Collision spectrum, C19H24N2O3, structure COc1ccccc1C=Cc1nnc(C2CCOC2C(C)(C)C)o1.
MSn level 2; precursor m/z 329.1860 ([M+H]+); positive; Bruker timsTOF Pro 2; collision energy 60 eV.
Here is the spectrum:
77.0385:263, 79.0542:294, 89.0386:46, 90.0469:59, 91.0545:123, 103.0546:285, 105.0703:894, 115.0544:85, 117.0576:22, 118.0417:999, 130.0652:34, 131.0495:50, 133.0654:43, 146.0366:423, 160.0636:28, 161.0602:612, 211.0860:24
Collision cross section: 188.3
